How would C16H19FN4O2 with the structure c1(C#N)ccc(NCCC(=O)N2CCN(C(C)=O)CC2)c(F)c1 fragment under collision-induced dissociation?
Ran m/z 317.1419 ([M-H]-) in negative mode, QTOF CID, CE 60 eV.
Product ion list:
- tall (> 30 %): 115.030	127.087	135.036
- medium (5–30 %): 84.046	125.072	125.075
Collision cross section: 174.8
